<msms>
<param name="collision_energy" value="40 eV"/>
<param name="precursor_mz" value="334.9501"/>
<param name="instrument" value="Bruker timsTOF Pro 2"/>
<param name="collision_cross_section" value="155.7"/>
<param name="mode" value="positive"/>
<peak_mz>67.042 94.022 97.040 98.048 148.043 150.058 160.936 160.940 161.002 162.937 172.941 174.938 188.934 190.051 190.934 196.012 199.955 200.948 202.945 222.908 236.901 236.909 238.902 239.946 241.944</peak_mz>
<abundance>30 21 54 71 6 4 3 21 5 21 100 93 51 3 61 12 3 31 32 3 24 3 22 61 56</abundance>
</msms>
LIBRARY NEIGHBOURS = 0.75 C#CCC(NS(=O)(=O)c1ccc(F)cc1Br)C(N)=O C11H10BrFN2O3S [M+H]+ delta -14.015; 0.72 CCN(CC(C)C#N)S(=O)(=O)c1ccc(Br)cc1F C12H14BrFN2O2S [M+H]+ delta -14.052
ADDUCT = [M+H]+
FORMULA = C10H8BrFN2O3S
FRAGMENTS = 236.901 C6H3BrFO2S+; 172.941 C6H3BrF+; 98.048 C4H6N2O+; 97.040 C4H5N2O+; 94.022 C6H3F+
GROUPS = sulfonamide, benzene ring, aryl fluoride, aryl bromide
SMILES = Cc1cc(NS(=O)(=O)c2c(F)cccc2Br)no1
